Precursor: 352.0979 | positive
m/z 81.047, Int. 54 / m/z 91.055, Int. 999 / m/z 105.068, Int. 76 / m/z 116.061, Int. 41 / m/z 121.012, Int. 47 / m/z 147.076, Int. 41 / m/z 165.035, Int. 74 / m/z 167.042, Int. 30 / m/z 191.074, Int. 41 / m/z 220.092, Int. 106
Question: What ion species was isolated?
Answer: [M+Na]+
Question: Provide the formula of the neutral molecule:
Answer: C18H19NO3S
Question: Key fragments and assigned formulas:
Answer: 121.012 C7H5S+, 116.061 C9H8+, 91.055 C7H7+
Question: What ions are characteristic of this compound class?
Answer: 91.055 = benzyl/tropylium
Question: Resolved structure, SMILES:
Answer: c1(C2CC2C(=O)NC(Cc2ccccc2)C(=O)O)sccc1C
Question: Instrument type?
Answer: Bruker timsTOF Pro 2
Question: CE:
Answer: 60 eV
Question: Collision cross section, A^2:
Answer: 185.2
